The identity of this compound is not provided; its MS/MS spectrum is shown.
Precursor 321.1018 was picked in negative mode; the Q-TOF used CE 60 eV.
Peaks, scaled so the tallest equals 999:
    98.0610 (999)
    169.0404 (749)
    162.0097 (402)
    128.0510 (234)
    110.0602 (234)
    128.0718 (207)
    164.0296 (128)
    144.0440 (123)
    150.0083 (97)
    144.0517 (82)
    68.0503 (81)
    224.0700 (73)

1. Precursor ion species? [M-H]-
2. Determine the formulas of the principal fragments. 169.0404 C10H5N2O-, 128.0718 C6H10NO2-, 128.0510 C9H6N-, 110.0602 C6H8NO-, 98.0610 C5H8NO-, 68.0503 C4H6N-
3. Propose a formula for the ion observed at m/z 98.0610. C5H8NO-
4. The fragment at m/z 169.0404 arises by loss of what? C6H13ClO2
5. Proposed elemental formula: C16H19ClN2O3
6. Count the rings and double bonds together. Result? 8
7. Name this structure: 2-(4-chloro-1H-indol-3-yl)-1-[3-hydroxy-3-(hydroxymethyl)piperidin-1-yl]ethan-1-one
8. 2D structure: OC1(CO)CCCN(C(=O)Cc2c[nH]c3cccc(Cl)c23)C1
